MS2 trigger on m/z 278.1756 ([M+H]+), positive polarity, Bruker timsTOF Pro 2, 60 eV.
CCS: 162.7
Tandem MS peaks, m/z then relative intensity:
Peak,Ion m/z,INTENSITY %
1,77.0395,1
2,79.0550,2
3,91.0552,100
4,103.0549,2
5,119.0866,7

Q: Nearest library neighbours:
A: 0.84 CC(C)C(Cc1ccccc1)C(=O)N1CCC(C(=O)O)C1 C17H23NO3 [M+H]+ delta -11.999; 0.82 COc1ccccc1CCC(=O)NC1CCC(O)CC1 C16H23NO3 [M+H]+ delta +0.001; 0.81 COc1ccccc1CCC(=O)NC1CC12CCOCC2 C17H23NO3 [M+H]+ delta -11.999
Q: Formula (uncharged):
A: C16H23NO3
Q: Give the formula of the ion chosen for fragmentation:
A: C16H24NO3+
Q: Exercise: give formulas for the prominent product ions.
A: 119.0866 C9H11+
Q: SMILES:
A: COC1CN(C(=O)C(C)(C)c2ccccc2)CC1OC
